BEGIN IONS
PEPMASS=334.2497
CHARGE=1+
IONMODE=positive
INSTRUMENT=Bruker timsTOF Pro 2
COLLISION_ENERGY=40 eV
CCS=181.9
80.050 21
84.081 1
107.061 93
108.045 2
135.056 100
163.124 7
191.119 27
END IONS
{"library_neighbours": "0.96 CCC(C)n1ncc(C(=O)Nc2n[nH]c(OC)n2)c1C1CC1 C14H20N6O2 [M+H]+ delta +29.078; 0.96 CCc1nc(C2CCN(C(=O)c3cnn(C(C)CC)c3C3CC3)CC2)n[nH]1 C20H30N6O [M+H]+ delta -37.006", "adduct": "[M+H]+", "formula": "C19H31N3O2", "fragments": "191.119 C11H15N2O+; 163.124 C10H15N2+; 135.056 C7H7N2O+; 107.061 C6H7N2+; 80.050 C5H6N+", "groups": "amide; piperidine; pyrazole", "smiles": "CCCOC1CCCN(C(=O)c2cnn(C(C)CC)c2C2CC2)C1"}
